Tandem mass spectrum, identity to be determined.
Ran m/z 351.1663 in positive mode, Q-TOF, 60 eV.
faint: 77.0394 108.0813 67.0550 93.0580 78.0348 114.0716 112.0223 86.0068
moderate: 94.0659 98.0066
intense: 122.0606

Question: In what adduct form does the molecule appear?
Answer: [M+H]+
Question: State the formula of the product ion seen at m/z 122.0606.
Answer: C7H8NO+
Question: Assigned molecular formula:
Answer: C17H23FN4OS
Question: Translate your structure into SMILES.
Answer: Cc1ccc(C(=O)N(C)CC2CC(F)CN2Cc2nccs2)n1C
